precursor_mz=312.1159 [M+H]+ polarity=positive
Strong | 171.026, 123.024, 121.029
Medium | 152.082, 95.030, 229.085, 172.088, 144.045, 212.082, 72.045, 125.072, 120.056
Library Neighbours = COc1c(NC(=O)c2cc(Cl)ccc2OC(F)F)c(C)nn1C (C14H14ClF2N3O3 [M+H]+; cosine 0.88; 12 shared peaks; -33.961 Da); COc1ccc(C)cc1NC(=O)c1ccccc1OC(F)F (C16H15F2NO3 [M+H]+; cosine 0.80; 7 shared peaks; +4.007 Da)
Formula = C14H15F2N3O3
Fragments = 171.026 C8H5F2O2+, 123.024 C7H4FO+, 121.029 C7H5O2+
Smiles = COc1c(NC(=O)c2ccccc2OC(F)F)c(C)nn1C
Instrument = Bruker timsTOF Pro 2
Collision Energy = 40 eV
Ccs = 168.5
